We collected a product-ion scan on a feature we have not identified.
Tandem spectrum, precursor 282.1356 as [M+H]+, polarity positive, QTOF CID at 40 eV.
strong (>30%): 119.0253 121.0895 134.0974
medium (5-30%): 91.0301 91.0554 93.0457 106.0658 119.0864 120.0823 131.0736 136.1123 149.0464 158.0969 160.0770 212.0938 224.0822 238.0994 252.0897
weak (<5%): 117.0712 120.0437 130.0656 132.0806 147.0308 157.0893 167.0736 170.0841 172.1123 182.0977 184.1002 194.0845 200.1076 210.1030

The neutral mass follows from [M+H]+ as 282.1356 - 1.0073 = 281.1283 Da.
Candidates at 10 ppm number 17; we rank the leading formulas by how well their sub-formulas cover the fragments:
C15H15N5O +2.4 ppm, 100%
C12H16FN5O2 -1.7 ppm, 99%
C13H20N3O2P -3.5 ppm, 96%
C12H19N5OS -9.6 ppm, 93%
C14H20ClN3O -4.1 ppm, 87%
Formula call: C15H15N5O | +2.4 ppm | RDBE 11
With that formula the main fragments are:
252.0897 C13H10N5O+, loss of C2H6
160.0770 C10H10NO+, loss of C5H6N4
149.0464 C6H5N4O+, loss of C9H11N
136.1123 C9H14N+, loss of C6H2N4O
134.0974 C9H12N+, loss of C6H4N4O
131.0736 C9H9N+, loss of C6H7N4O
121.0895 C8H11N+, loss of C7H5N4O
120.0823 C8H10N+, loss of C7H6N4O
119.0864 C9H11+, loss of C6H5N5O
The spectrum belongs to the C15H15N5O compound Cc1cc(C)c(NC(=O)c2cnc3[nH]nnc3c2)c(C)c1.
